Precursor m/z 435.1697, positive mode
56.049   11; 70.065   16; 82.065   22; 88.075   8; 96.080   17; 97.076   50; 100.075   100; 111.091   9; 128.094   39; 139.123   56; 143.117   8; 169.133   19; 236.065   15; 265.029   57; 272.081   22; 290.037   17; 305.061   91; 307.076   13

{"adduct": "[M+H]+", "formula": "C23H25F3N2OS", "fragments": "305.061 C17H12F3S+; 265.029 C14H8F3S+; 100.075 C5H10NO+", "rdbe": "11", "smiles": "OCCN1CCN(CCC=C2c3ccccc3Sc3ccc(C(F)(F)F)cc32)CC1", "name": "Flupenthixol", "instrument": "Orbitrap ID-X", "collision_energy": "NCE 45"}
